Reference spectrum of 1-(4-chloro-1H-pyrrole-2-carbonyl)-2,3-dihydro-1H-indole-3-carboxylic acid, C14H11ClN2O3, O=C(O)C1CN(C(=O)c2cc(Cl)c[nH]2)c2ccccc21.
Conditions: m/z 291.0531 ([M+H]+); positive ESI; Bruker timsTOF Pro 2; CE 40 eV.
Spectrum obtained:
strong (>30%): 118.066 127.990
medium (5-30%): 91.055 99.995
